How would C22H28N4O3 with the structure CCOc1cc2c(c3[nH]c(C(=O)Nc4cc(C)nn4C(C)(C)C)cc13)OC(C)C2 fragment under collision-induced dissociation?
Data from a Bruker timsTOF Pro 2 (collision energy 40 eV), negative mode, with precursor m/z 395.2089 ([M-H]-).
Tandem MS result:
{351.147(1.000)[C19H19N4O3-] 366.170(0.768)[C20H22N4O3-] 365.163(0.223)[C20H21N4O3-] 310.108(0.206)[C16H14N4O3-] 268.134(0.168) 295.085(0.167)[C15H11N4O3-] 187.064(0.150) 324.123(0.119)[C17H16N4O3-] 172.040(0.093)[C10H6NO2-] 309.099(0.082)[C16H13N4O3-] 338.139(0.060)[C18H18N4O3-] 296.127(0.034) 186.055(0.033)[C11H8NO2-]}
Collision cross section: 210.3
